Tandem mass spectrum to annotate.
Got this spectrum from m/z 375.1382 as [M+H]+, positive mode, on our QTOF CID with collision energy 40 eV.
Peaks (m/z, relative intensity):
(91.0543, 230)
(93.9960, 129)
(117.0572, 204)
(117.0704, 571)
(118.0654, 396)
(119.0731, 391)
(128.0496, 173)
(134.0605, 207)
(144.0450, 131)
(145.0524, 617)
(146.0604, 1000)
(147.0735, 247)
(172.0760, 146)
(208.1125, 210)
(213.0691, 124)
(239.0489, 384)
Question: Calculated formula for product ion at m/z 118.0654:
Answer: C8H8N+
Question: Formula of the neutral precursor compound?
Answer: C19H22N2O4S
Question: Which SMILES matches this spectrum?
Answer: CNS(=O)(=O)c1ccc2c(c1)CCN2C(=O)CC(O)Cc1ccccc1
Question: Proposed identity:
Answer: 1-(3-hydroxy-4-phenylbutanoyl)-N-methyl-2,3-dihydro-1H-indole-5-sulfonamide
